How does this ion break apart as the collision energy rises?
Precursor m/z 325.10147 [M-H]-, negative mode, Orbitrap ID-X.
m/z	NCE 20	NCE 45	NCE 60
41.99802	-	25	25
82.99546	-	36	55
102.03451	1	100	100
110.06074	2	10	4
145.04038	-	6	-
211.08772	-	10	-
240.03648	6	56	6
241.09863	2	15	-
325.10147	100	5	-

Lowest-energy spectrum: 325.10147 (C18H17N2O2S-) on top. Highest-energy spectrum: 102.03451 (C7H4N-) on top.
Formula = C18H18N2O2S
Smiles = N#Cc1cccc(C(=O)NC(c2cccs2)C2CCOCC2)c1
